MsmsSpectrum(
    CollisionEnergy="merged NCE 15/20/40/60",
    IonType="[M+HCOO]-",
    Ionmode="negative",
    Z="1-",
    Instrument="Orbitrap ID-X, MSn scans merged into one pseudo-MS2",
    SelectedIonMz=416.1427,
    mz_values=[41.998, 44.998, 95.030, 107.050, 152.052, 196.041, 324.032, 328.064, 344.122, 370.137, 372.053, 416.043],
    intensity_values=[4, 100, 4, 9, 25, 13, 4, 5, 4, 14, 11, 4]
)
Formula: C20H19F2N3O2
Smiles: O=C(NC1CCN(c2ccccc2F)C1=O)N1CCc2cc(F)ccc2C1
